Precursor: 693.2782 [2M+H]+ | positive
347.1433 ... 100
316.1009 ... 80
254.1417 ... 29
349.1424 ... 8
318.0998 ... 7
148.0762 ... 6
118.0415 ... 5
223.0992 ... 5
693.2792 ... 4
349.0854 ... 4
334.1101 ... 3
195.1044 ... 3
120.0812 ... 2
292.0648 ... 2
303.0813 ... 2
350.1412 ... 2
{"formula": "C18H22N2O3S", "fragments": "316.1009 C17H18NO3S+; 148.0762 C9H10NO+", "rdbe": "9", "smiles": "CCS(=O)(=O)c1ccc(N(C)Cc2ccc(C(=O)NC)cc2)cc1", "name": "4-({[4-(ethanesulfonyl)phenyl](methyl)amino}methyl)-N-methylbenzamide", "instrument": "Bruker timsTOF Pro 2", "collision_energy": "stepped 20/40/60 eV", "ccs": "246.9"}
